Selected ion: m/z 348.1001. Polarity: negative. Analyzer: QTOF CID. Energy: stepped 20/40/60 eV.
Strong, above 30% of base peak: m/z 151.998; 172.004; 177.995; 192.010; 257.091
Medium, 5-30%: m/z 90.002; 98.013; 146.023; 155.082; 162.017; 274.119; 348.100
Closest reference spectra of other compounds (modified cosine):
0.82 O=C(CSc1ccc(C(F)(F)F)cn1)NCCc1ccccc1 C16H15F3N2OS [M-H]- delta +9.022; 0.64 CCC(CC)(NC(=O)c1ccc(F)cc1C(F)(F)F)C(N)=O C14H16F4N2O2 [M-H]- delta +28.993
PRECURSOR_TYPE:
[M-H]-
Write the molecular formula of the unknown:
C14H18F3N3O2S
Unsaturation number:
6
Candidate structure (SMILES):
CC(C)(C)C(NC(=O)CSc1ccc(C(F)(F)F)cn1)C(N)=O
